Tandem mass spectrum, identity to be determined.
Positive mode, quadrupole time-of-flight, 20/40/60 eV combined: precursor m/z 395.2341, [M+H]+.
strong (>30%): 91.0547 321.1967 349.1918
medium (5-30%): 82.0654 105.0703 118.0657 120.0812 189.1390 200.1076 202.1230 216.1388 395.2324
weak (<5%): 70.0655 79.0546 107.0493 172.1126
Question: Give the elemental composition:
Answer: C24H30N2O3
Question: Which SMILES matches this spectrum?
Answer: CCOC(C(=O)N1CCC(NC(=O)CCc2ccccc2)CC1)c1ccccc1
Question: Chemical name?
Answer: N-[1-(2-ethoxy-2-phenylacetyl)piperidin-4-yl]-3-phenylpropanamide
